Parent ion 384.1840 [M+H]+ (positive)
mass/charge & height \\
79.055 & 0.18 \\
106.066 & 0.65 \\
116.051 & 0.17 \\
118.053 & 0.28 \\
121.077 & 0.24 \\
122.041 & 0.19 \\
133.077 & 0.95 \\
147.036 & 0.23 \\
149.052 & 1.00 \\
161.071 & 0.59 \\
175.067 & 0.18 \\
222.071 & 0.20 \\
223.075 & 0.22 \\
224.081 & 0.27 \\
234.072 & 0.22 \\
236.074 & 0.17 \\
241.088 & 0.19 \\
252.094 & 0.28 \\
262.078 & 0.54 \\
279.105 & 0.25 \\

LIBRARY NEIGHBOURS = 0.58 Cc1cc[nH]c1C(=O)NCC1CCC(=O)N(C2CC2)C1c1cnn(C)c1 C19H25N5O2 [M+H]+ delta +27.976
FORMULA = C20H22FN5O2
NAME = 2-fluoro-6-{3-[4-(morpholine-4-carbonyl)-1H-pyrazol-3-yl]piperidin-1-yl}benzonitrile
SMILES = N#Cc1c(F)cccc1N1CCCC(c2n[nH]cc2C(=O)N2CCOCC2)C1
INSTRUMENT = Bruker timsTOF Pro 2
COLLISION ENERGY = 60 eV
CCS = 186.5
